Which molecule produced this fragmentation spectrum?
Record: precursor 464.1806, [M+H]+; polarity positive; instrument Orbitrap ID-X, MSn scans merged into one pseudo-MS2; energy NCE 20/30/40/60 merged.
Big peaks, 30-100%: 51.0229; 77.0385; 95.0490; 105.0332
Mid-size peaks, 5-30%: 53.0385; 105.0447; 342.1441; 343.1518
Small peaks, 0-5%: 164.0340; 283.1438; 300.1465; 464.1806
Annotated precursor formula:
C25H26N3O6+
Suggest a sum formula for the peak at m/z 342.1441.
C18H20N3O4+
List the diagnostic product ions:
105.0332 = benzoyl, 77.0385 = phenyl
What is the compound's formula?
C25H25N3O6
How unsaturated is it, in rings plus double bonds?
15
Substructures:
amide, nitro, benzene ring
Q: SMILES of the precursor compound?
CCOc1cc(NC(=O)c2ccc(C)c([N+](=O)[O-])c2)c(OCC)cc1NC(=O)c1ccccc1
